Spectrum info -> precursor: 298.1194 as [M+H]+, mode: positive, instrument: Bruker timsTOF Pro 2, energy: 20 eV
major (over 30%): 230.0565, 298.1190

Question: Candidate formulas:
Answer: C10H21Cl2N5O (-0.6 ppm), C16H15N3O3 (+2.6 ppm), C11H15F4N3O2 (+7.0 ppm); 31 CHNOPSFCl formulas within 10 ppm
Question: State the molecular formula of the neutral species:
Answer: C16H15N3O3
Question: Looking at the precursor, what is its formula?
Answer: C16H16N3O3+
Question: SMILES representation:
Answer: C1(n2ncc3c(C(=O)O)cc(-c4ccco4)nc32)CCCC1
